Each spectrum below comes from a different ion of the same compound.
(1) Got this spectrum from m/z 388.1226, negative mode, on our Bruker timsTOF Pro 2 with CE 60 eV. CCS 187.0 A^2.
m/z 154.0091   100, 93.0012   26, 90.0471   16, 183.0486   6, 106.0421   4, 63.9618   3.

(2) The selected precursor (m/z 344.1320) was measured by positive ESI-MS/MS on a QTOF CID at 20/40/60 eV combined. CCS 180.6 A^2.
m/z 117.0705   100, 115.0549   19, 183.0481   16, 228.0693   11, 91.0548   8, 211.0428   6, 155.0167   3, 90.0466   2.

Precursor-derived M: 343.1244 from 388.1226 as [M+HCOO]-, 343.1247 from 344.1320 as [M+H]+.
Identify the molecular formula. C19H21NO3S. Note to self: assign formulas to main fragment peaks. from the [M+H]+ precursor, 228.0693 C10H14NO3S+, 183.0481 C9H11O2S+, 117.0705 C9H9+, 115.0549 C9H7+, 91.0548 C7H7+. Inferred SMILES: CCS(=O)(=O)c1cccc(CC(=O)NC2CCc3ccccc32)c1. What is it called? N-(2,3-dihydro-1H-inden-1-yl)-2-[3-(ethanesulfonyl)phenyl]acetamide.
